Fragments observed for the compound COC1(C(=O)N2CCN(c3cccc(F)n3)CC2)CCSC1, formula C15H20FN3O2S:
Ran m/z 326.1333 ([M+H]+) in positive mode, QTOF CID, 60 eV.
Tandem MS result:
Large [> 30 %]: m/z 85.012; 96.025 [C5H3FN+]; 139.067 [C7H8FN2+]
Medium [5–30 %]: m/z 117.038 [C5H9OS+]; 166.078 [C8H9FN3+]; 113.006; 137.051 [C7H6FN2+]; 165.083 [C9H10FN2+]; 113.052 [C5H6FN2+]
Small [≤ 5 %]: m/z 112.057; 97.033; 138.048; 123.037 [C6H4FN2+]; 150.060; 149.053 [C8H6FN2+]; 151.067 [C8H8FN2+]
